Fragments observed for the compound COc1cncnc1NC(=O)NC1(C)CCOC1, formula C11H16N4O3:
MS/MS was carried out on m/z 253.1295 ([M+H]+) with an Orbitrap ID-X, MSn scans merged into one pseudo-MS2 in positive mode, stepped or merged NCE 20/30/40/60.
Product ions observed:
| m/z | rel. int. | ion |
|---|---|---|
| 126.0660 | 100 | C5H8N3O+ |
| 111.0428 | 64 | C4H5N3O+ |
| 83.0478 | 40 | C3H5N3+ |
| 56.0369 | 12 | C2H4N2+ |
| 84.0318 | 8 | C3H4N2O+ |
| 253.1297 | 7 | C11H17N4O3+ |
| 152.0454 | 4 | C6H6N3O2+ |
| 169.0719 | 3 | C6H9N4O2+ |
